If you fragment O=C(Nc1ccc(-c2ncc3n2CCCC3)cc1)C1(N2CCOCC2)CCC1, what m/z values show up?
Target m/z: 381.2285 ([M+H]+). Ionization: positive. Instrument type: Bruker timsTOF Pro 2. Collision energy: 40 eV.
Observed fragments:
# m/e	intensity (%)
114.092	8
126.092	4
140.108	15
214.135	100
240.114	79
266.166	10
353.199	5
381.231	14
CCS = 204.9
